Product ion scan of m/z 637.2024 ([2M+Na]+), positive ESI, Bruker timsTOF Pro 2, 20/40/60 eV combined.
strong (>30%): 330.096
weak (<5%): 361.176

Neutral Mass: 307.1069
Formula: C16H13N5O2
Precursor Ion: C32H26N10NaO4+
Fragments: 330.096 C16H13N5NaO2+
